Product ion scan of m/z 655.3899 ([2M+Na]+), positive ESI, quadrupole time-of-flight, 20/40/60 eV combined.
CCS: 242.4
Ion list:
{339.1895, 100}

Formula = C15H28N2O5
Fragments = 339.1895 C15H28N2NaO5+
Rdbe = 3
